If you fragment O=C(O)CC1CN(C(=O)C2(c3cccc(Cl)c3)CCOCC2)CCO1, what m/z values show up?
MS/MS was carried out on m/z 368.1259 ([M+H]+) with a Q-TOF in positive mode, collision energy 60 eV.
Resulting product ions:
mass/charge|rel_int
115.0547|271
125.0161|999
129.0702|541
130.0779|896
137.0157|372
139.0316|234
142.0780|455
165.0480|280
